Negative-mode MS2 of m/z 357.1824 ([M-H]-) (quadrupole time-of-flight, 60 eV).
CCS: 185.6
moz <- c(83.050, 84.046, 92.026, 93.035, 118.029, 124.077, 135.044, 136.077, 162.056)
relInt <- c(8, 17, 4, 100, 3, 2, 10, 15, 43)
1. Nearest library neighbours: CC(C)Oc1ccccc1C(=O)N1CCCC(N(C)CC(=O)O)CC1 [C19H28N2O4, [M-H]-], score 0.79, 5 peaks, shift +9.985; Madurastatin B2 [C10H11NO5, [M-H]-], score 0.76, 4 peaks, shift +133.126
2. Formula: C20H26N2O4
3. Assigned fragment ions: 162.056 C9H8NO2-; 93.035 C6H5O-; 84.046 C4H6NO-
4. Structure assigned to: 2-{7-cyclopropanecarbonyl-3-oxa-7,10-diazaspiro[5.6]dodecane-10-carbonyl}phenol
5. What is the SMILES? O=C(c1ccccc1O)N1CCN(C(=O)C2CC2)C2(CCOCC2)CC1
